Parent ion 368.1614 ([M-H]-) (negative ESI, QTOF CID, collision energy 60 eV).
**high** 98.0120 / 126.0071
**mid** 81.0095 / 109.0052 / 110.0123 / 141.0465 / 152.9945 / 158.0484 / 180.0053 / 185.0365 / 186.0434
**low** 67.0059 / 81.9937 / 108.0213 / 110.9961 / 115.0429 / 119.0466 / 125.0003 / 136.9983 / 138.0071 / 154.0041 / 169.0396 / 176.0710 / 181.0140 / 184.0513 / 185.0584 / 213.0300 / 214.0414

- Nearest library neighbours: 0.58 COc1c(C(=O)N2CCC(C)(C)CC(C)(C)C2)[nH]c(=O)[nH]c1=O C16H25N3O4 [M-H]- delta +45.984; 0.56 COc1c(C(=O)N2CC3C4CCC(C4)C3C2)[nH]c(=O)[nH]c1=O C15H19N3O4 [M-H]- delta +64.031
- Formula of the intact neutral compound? C20H23N3O4
- Any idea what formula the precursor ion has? C20H22N3O4-
- Resolved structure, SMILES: COc1c(C(=O)N2CC3(CCCCC3)C2c2ccccc2)[nH]c(=O)[nH]c1=O
